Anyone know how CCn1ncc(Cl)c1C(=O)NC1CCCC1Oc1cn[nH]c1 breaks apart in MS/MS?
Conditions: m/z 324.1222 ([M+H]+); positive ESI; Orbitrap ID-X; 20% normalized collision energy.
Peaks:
MZ 85.039 INT 0.04
MZ 157.016 INT 1.00
MZ 174.043 INT 0.12
MZ 240.090 INT 0.68
MZ 324.122 INT 0.11
